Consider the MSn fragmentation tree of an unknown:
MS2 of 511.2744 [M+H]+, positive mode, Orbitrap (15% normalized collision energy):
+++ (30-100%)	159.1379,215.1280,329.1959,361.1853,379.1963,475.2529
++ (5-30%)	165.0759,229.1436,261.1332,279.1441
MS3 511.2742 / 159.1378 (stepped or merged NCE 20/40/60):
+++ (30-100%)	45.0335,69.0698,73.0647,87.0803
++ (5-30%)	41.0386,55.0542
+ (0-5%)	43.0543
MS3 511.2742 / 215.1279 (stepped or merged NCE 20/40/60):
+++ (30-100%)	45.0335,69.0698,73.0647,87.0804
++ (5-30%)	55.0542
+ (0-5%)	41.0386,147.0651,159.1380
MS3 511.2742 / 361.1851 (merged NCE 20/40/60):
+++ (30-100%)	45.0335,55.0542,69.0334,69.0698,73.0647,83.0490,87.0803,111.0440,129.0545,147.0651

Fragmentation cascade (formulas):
C23H43O12+, minus C14H24O10 gives C9H19O2+
C23H43O12+, minus C12H24O8 gives C11H19O4+
C23H43O12+, minus C6H14O4 gives C17H29O8+
Q: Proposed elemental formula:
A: C23H42O12
Q: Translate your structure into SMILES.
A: CCC(C)C(O)C(=O)OC(C(=O)OC(C(=O)OCC(O)C(O)C(O)C(O)CO)C(C)CC)C(C)C
